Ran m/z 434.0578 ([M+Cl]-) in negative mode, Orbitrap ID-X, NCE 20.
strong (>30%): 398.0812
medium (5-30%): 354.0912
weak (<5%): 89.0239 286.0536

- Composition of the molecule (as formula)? C19H17N3O5S
- Please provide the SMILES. C(c1ccc(C(=O)Nc2cc(C(=O)O)cc(S(C)(=O)=O)c2)cc1)n1cccn1
